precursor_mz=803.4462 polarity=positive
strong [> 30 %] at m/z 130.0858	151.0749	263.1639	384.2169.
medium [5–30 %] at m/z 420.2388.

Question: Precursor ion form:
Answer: [M+H]+
Question: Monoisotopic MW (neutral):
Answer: 802.4404
Question: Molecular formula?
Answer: C46H62N2O10
Question: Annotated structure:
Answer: COc1ccc(CCC(OC(=O)C2CCCCN2C(=O)C(c2cc(OC)c(OC)c(OC)c2)C2CCCCC2)c2cccc(OCCN3CCOCC3)c2)cc1OC
Question: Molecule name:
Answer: SAFit2
Question: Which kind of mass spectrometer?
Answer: Orbitrap ID-X
Question: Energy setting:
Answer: NCE 20
